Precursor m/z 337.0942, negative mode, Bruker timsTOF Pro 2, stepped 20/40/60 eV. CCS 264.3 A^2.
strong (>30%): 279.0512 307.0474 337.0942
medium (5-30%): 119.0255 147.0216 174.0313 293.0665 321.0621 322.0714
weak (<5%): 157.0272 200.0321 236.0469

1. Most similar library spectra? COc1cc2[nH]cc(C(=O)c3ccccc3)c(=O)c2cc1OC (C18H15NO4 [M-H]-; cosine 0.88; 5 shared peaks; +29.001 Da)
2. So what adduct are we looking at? [M-H]-
3. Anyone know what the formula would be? C17H14N4O4
4. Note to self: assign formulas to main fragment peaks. 322.0714 C16H10N4O4-, 321.0621 C16H9N4O4-, 307.0474 C15H7N4O4-, 293.0665 C15H9N4O3-, 279.0512 C14H7N4O3-
5. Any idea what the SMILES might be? COc1ccc(-c2noc(-c3cccc4[nH]c(=O)[nH]c34)n2)cc1OC
